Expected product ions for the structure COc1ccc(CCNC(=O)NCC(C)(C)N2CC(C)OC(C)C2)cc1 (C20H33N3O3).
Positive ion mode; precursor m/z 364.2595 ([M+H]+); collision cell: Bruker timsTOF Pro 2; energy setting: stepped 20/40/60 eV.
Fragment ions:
**low abundance, 0-5%** 77.039 / 79.054 / 103.054 / 120.057 / 152.108 / 187.181
**less abundant, 5-30%** 98.096 / 105.070 / 116.107 / 213.160
**abundant, 30-100%** 72.081 / 135.081 / 249.160 / 364.260
CCS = 185.8
